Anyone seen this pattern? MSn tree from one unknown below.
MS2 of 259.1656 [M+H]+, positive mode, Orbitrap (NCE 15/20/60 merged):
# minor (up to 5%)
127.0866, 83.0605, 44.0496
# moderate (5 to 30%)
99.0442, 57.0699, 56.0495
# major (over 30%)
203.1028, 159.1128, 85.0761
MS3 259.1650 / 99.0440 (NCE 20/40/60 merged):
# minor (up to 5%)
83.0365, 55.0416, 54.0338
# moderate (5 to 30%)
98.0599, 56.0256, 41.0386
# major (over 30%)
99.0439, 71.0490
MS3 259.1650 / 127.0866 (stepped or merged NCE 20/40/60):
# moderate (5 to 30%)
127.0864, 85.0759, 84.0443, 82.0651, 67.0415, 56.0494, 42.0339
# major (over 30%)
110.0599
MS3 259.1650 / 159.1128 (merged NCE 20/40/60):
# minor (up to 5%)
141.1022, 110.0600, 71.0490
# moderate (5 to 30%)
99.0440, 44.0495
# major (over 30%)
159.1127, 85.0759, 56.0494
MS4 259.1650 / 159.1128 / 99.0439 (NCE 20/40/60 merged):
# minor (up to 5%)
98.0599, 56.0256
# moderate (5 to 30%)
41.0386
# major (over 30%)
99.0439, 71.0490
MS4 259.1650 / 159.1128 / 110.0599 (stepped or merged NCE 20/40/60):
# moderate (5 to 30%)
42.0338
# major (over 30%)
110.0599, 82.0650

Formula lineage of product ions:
C12H23N2O4+, minus C7H16N2O2 gives C5H7O2+
C12H23N2O4+, minus C6H12O3 gives C6H11N2O+
C12H23N2O4+, minus C5H8O2 gives C7H15N2O2+, minus C2H8N2 gives C5H7O2+
C12H23N2O4+, minus C5H8O2 gives C7H15N2O2+, minus CH7NO gives C6H8NO+
FORMULA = C12H22N2O4
SMILES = COC(=O)CC1CNCCN1C(=O)OC(C)(C)C
